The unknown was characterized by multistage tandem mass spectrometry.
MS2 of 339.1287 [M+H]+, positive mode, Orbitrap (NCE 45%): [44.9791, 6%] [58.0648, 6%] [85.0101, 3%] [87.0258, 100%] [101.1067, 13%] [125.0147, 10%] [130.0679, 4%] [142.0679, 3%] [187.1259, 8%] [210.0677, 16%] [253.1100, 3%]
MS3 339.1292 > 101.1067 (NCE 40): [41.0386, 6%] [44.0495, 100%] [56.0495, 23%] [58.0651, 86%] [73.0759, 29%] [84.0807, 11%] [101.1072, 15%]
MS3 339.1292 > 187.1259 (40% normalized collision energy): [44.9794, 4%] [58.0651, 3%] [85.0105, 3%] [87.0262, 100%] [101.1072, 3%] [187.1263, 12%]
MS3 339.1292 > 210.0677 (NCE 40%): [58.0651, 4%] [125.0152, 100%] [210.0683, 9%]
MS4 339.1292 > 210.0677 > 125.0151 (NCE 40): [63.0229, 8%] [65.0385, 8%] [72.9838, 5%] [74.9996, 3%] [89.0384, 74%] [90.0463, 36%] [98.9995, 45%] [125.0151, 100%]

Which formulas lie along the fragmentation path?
C17H24ClN2OS+ -(C12H11ClOS)-> C5H13N2+
C17H24ClN2OS+ -(C8H5ClO)-> C9H19N2S+
C17H24ClN2OS+ -(C6H11NS)-> C11H13ClNO+ -(C4H7NO)-> C7H6Cl+
Predicted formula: C17H23ClN2OS. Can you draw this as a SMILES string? C1CN(C(=O)Cc2ccccc2Cl)CCN(C2CCSC2)C1.
